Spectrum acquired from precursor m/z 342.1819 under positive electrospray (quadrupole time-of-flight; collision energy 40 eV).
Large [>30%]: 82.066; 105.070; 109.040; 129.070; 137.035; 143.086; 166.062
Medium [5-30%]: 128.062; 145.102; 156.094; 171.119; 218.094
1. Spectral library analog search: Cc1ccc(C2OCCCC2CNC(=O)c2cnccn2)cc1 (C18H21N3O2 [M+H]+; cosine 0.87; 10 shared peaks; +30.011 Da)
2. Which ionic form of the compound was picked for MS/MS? [M+H]+
3. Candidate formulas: C19H23N3O3 (+2.0 ppm), C17H20FN7 (-5.3 ppm), C14H29FNO5P (-6.2 ppm), C19H26ClF2N (+7.2 ppm), C9H27N9OS2 (-9.9 ppm); 42 CHNOPSFCl formulas within 10 ppm
4. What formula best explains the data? C19H23N3O3
5. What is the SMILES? COc1cc(C(=O)N2CCC(Cc3ccccc3CO)CC2)ncn1
6. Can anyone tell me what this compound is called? (2-{[1-(6-methoxypyrimidine-4-carbonyl)piperidin-4-yl]methyl}phenyl)methanol
